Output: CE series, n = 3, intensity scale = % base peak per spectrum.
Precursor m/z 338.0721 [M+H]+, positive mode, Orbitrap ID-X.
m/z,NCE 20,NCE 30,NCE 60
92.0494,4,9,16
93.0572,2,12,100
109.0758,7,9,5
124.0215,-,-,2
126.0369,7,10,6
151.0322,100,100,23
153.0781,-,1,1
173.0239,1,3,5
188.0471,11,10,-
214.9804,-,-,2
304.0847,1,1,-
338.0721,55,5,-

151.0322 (C7H7N2S+) dominates at low energy and 93.0572 (C6H7N+) at high energy.
FORMULA	C15H16ClN3O2S
SMILES	COc1cc(NC(=S)NCc2cccnc2)c(OC)cc1Cl
